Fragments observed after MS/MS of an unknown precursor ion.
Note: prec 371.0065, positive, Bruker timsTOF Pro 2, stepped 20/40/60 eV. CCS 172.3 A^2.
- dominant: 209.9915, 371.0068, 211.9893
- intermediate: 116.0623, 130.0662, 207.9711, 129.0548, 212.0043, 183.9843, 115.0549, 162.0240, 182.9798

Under [M+H]+, neutral M equals 371.0065 - 1.0073 = 369.9992 Da.
Elemental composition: C14H15BrN2O3S, +1.5 ppm, RDBE 8.
Interpretation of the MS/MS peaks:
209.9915 C9H9BrN+, loss of C5H7NO3S
182.9798 C8H8Br+, loss of C6H8N2O3S
162.0240 C5H8NO3S+, loss of C9H8BrN
130.0662 C9H8N+, loss of C5H8BrNO3S
116.0623 C9H8+, loss of C5H8BrN2O3S
115.0549 C9H7+, loss of C5H9BrN2O3S
Fragment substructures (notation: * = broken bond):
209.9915 *N1CCc2cc(Br)ccc2C1
162.0240 *S(=O)(=O)c1c(C)noc1C
130.0662 *c1ccc2c(c1)CCN(*)C2
Matched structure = 6-bromo-2-[(3,5-dimethyl-1,2-oxazol-4-yl)sulfonyl]-1,2,3,4-tetrahydroisoquinoline, C14H15BrN2O3S, Cc1noc(C)c1S(=O)(=O)N1CCc2cc(Br)ccc2C1
